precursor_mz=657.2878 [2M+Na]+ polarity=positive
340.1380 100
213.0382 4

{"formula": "C15H19N5O3", "precursor_ion": "C30H38N10NaO6+", "rdbe": "9", "smiles": "c1ccoc1-c1n[nH]c(CNC(=O)N2C3CCC2CC(O)C3)n1", "instrument": "Bruker timsTOF Pro 2", "collision_energy": "20/40/60 eV combined", "ccs": "248.9"}
